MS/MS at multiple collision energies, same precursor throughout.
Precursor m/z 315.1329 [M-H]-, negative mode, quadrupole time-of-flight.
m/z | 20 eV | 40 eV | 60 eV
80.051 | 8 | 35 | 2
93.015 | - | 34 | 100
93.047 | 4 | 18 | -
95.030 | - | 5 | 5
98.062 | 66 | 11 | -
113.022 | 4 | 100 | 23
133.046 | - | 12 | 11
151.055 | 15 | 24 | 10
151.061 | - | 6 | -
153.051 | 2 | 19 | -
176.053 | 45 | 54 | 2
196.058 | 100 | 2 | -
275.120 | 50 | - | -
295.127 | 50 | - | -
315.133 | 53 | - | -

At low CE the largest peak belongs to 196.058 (C10H8F2NO-); by high CE, 93.015 (C6H2F-) is largest.
- Deduce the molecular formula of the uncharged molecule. C15H19F3N2O2
- Elucidated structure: CCC(NC(=O)N1CC(F)CC1CO)c1ccc(F)cc1F
